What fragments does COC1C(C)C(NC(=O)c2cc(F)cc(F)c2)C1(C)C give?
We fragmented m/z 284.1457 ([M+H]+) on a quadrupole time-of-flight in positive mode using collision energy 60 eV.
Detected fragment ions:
high: 113.020 | mid: 77.039 / 79.055 / 80.063 / 91.055 / 93.071 / 95.087 / 141.015
Collision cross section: 166.0
